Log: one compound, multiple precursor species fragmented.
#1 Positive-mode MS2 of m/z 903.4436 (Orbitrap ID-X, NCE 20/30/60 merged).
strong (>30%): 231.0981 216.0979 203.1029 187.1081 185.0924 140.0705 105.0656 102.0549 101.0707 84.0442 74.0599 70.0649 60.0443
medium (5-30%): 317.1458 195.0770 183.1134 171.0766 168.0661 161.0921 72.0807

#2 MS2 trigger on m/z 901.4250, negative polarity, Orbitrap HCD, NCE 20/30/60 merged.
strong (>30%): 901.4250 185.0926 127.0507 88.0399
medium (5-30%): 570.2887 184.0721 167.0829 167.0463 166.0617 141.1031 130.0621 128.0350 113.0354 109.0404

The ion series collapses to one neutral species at 902.4363 from 903.4436 as [M+H]+, 902.4323 from 901.4250 as [M-H]-.
FORMULA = C37H62N10O16
FRAGMENTS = from the [M+H]+ precursor, 203.1029 C8H15N2O4+; 140.0705 C7H10NO2+; 101.0707 C4H9N2O+; 84.0442 C4H6NO+; 74.0599 C3H8NO+
SMILES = CC(NC(=O)C1CCCN1C(=O)C(C)NC(=O)C(NC(=O)C(CCC(N)=O)NC(=O)C(CO)NC(=O)C(NC(=O)C(CCC(=O)O)NC(=O)C(N)C(C)O)C(C)O)C(C)C)C(=O)O
NAME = Rhodopsin Epitope Tag
